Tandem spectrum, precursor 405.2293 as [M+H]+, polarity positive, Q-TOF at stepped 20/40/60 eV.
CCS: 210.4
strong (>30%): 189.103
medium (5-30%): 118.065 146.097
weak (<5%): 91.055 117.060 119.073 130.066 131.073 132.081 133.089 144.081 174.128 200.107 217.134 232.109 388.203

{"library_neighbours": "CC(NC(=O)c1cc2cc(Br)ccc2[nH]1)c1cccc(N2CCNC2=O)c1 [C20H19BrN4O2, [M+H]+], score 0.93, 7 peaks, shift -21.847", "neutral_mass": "404.2212", "formula": "C24H28N4O2", "smiles": "CC(NC(=O)c1cc2cc(C(C)(C)C)ccc2[nH]1)c1cccc(N2CCNC2=O)c1"}
